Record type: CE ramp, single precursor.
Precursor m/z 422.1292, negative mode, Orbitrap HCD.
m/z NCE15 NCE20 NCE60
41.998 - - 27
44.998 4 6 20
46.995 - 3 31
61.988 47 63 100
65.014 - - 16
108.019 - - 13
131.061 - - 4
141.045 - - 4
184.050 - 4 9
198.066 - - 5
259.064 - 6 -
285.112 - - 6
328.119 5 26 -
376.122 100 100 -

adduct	[M+HCOO]-
fragments	376.122 C20H18N5OS-; 328.119 C19H14N5O-; 46.995 CH3S-
formula	C20H19N5OS
smiles	CSc1nn(Cc2ccccc2)c(N)c1-c1nc(-c2cccc(C)c2)no1
